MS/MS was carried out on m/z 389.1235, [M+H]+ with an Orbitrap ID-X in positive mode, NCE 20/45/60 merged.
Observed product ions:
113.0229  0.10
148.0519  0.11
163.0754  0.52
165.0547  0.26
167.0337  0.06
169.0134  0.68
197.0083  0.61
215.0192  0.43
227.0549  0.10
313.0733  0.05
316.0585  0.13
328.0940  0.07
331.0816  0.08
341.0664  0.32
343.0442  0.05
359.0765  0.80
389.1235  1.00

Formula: C20H20O8
Rdbe: 11
Class: Flavonoids / O-methylated flavonoids
Np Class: Shikimates and Phenylpropanoids > Flavonoids
Smiles: COc1ccc(-c2cc(=O)c3c(O)c(OC)c(OC)c(OC)c3o2)cc1OC
Name: Demethylnobiletin
Reported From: Citrus reticulata, Citrus deliciosa, Mentha x piperita and 13 more
